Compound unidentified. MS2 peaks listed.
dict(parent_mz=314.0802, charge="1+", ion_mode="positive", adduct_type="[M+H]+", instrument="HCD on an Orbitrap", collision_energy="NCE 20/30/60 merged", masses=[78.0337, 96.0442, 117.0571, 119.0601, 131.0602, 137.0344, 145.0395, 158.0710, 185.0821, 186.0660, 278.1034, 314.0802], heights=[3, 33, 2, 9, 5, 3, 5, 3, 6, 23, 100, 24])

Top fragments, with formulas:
278.1034 C15H12N5O+; 186.0660 C10H8N3O+; 185.0821 C10H9N4+
Losses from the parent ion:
ClH (hydrogen chloride) to 278.1034
Proposed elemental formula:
C15H12ClN5O
Index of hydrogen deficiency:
12
Substructures:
amide, pyridine, pyrazole, aryl chloride
Report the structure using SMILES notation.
O=C(Nc1cccnc1Cl)c1cnn(-c2ccccn2)c1C
